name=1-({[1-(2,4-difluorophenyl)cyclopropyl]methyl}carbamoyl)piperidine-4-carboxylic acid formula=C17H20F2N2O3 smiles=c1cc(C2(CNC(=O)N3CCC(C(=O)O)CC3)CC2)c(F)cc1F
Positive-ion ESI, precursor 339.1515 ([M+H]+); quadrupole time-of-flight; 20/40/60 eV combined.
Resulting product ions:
67.0542 / 13 (C5H7+);
84.0809 / 52 (C5H10N+);
110.0606 / 24 (C6H8NO+);
112.0761 / 56 (C6H10NO+);
127.0359 / 29 (C7H5F2+);
128.0711 / 30 (C6H10NO2+);
130.0869 / 91 (C6H12NO2+);
139.0360 / 7 (C8H5F2+);
156.0661 / 100 (C7H10NO3+);
167.0673 / 9 (C10H9F2+);
184.0937 / 20 (C10H12F2N+);
339.1520 / 53 (C17H21F2N2O3+)
